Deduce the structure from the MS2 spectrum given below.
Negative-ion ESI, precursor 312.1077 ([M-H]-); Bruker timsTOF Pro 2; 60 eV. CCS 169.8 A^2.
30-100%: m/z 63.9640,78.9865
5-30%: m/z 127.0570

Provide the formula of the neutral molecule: C15H20FNO3S
Proposed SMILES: c1(C2(C(=O)NCCCS(C)(=O)=O)CCC2)ccc(F)cc1
State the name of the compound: 1-(4-fluorophenyl)-N-(3-methanesulfonylpropyl)cyclobutane-1-carboxamide
